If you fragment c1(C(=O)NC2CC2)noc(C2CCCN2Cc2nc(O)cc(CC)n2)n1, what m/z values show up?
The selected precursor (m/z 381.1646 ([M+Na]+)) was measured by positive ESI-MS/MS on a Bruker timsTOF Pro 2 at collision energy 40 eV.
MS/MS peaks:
82.0657 144 C5H8N+
176.0424 158 C6H7N3NaO2+
189.1016 21 C11H13N2O+
206.1291 999 C11H16N3O+
207.1205 22
228.1090 182
228.1176 45
